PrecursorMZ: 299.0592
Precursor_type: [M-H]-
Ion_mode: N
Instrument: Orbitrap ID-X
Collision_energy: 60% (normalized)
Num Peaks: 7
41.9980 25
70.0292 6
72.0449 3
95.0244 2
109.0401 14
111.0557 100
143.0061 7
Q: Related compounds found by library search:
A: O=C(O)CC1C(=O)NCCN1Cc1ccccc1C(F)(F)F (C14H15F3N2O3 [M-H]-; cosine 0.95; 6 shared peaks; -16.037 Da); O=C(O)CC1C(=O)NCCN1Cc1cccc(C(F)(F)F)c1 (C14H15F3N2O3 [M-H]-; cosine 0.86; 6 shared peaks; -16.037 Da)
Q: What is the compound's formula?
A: C13H14ClFN2O3
Q: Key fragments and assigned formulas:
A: 111.0557 C5H7N2O-, 109.0401 C5H5N2O-, 41.9980 CNO-
Q: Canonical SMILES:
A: O=C(O)CC1C(=O)NCCN1Cc1ccc(F)cc1Cl
